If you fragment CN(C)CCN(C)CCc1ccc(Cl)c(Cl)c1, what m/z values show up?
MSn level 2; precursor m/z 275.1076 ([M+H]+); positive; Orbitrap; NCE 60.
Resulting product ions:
**Large [over 30%]** 72.0804 [C4H10N+], 137.0150 [C8H6Cl+], 172.9920 [C8H7Cl2+]
**Medium [5 to 30%]** 44.0493 [C2H6N+], 70.0648 [C4H8N+], 102.0461 [C8H6+]
**Small [up to 5%]** 42.0337 [C2H4N+], 58.0649 [C3H8N+], 129.0445, 138.0229 [C8H7Cl+]
